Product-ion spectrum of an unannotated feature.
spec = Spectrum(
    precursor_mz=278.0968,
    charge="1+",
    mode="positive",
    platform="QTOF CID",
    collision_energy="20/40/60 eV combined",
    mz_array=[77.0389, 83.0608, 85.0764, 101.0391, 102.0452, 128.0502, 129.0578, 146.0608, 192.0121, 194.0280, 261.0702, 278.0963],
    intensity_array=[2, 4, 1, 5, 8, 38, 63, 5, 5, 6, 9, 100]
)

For [M+H]+ the neutral molecule weighs 278.0968 - 1.0073 = 277.0895.
Formula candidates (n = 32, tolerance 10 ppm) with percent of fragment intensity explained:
C8H10F3N7O -1.3 ppm, 87%
C11H9F2N7 +2.8 ppm, 88%
C13H15N3O2S +3.7 ppm, 94%
C15H16ClNO2 +9.3 ppm, 83%
Peak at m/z 192.0121: consistent with C9H6NO2S+ from C13H15N3O2S, impossible for C11H9F2N7.
Best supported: C13H15N3O2S, mass error +3.7 ppm, RDBE 8.
Observed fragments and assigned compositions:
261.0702 C13H13N2O2S+, loss of ammonia (H3N)
194.0280 C9H8NO2S+, loss of C4H8N2
192.0121 C9H6NO2S+, loss of C4H10N2
129.0578 C9H7N+, loss of C4H9N2O2S
128.0502 C9H6N+, loss of C4H10N2O2S
83.0608 C4H7N2+, loss of C9H9NO2S
The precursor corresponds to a C13H15N3O2S species with structure NC1CCN(S(=O)(=O)c2cccc3ncccc23)C1.
